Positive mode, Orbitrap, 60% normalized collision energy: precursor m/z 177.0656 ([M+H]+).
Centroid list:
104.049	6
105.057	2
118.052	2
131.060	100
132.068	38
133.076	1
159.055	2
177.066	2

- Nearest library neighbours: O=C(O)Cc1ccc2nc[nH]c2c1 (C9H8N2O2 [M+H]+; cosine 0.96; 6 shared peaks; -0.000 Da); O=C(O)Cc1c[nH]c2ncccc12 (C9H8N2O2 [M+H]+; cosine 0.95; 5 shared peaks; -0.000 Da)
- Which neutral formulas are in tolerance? C9H8N2O2 (-1.4 ppm), C4H9ClN6 (+3.4 ppm)
- Neutral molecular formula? C9H8N2O2
- Assign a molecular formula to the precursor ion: C9H9N2O2+
- Annotated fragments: 132.068 C8H8N2+, 131.060 C8H7N2+
- Top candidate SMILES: O=C(O)Cc1c[nH]c2cnccc12
